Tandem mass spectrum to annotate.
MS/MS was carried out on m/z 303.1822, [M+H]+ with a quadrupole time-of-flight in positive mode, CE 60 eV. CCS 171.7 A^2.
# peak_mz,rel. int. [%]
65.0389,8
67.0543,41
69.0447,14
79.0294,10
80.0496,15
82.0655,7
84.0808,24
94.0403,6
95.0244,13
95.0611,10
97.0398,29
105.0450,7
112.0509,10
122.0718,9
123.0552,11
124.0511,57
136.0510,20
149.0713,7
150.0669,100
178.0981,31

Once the [M+H]+ adduct is accounted for, M = 303.1822 - 1.0073 = 302.1749 Da.
Of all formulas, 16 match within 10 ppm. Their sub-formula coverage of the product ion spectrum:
C16H22N4O2 +2.1 ppm, 100%
C14H27N2O3P -3.3 ppm, 97%
C9H19FN10O +7.2 ppm, 100%
Candidate C16H22N4O2 preferred (+2.1 ppm, RDBE 8); candidates such as C9H19FN10O achieve the same coverage only with more heteroatom kinds.
Main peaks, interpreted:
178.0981 C9H12N3O+, loss of C7H11NO
150.0669 C7H8N3O+, loss of C9H15NO
136.0510 C6H6N3O+, loss of C10H17NO
124.0511 C5H6N3O+, loss of C11H17NO
97.0398 C4H5N2O+, loss of C12H18N2O
84.0808 C5H10N+, loss of C11H13N3O2; tetrahydropyridinium (piperidine type)
80.0496 C5H6N+, loss of C11H17N3O2
69.0447 C3H5N2+, loss of C13H18N2O2
67.0543 C5H7+, loss of C11H16N4O2
Substructure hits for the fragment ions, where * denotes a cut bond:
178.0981 *C1CCCN(c2ncc[nH]c2=O)C1
97.0398 *c1ncc[nH]c1=O
84.0808 *C1CCCN(*)C1
80.0496 *C1CCCN(*)C1
Best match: O=C(CC1C=CCC1)NC1CCCN(c2ncc[nH]c2=O)C1 [C16H22N4O2]
